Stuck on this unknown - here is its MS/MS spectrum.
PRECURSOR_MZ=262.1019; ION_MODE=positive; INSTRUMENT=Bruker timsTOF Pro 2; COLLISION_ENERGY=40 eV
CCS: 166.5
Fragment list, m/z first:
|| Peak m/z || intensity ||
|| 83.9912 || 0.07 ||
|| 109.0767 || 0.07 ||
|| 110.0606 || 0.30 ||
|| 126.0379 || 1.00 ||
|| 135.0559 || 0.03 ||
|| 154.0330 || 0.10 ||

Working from [M+H]+: M = 262.1019 - 1.0073 = 261.0946 Da.
Mass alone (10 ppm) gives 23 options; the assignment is C13H15N3OS, error +4.0 ppm, RDBE 8.
Identify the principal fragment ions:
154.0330 C7H8NOS+, loss of C6H8N2
135.0559 C7H7N2O+, loss of C6H9NS
126.0379 C6H8NS+, loss of C7H8N2O
109.0767 C6H9N2+, loss of C7H7NOS
83.9912 C3H2NS+, loss of C10H14N2O
Cleavage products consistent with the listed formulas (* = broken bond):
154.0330 *C(=O)c1cnc(CCC)s1
135.0559 *C(=O)Nc1ccnc(C)c1
126.0379 *c1cnc(CCC)s1
109.0767 *Nc1ccnc(C)c1
Everything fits CCCc1ncc(C(=O)Nc2ccnc(C)c2)s1, a C13H15N3OS molecule.
